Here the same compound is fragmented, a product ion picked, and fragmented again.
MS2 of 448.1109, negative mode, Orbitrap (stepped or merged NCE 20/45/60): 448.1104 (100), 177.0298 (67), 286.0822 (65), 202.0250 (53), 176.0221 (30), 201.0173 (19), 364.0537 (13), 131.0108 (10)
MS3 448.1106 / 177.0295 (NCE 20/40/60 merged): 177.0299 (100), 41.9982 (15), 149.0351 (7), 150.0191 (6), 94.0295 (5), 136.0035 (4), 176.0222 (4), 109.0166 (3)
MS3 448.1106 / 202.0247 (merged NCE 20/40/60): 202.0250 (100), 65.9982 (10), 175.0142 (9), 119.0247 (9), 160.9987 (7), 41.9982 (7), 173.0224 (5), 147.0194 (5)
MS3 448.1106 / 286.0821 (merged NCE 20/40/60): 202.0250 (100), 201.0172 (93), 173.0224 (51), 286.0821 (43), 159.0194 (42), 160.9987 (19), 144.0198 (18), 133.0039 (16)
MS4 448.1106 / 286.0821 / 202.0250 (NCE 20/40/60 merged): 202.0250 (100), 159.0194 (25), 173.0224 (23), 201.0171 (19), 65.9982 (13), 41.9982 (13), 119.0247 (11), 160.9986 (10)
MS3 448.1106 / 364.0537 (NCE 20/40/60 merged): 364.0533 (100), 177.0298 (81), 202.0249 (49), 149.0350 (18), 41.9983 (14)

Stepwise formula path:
C21H17F3N3O5-, minus C13H12F3NO2 gives C8H5N2O3-
C21H17F3N3O5-, minus C7H5F3O gives C14H12N3O4-, minus C5H8O gives C9H4N3O3-
C21H17F3N3O5-, minus C2H9FO2 gives C19H8F2N3O3-
Adduct	[M-H]-
Formula	C21H18F3N3O5
Class	Organoheterocyclic compounds > Pyridines and derivatives > Pyridinecarboxylic acids and derivatives
Smiles	C(NC(=O)c1cn2c(c(O)c1=O)C(=O)N1C3CCC(C3)OC1C2)c1c(F)cc(F)cc1F
Name	Bictegravir
